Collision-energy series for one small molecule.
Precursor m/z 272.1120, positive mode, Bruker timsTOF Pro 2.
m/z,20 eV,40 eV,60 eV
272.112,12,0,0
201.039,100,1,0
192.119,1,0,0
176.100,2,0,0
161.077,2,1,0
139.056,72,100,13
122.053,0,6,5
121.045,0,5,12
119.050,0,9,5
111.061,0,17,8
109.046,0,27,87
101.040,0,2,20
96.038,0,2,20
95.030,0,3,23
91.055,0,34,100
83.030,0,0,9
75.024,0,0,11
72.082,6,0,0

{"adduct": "[M+H]+", "formula": "C13H18FNO2S", "smiles": "O=S(C)(=O)c1ccc(C(C)NCC(=C)C)cc1F"}
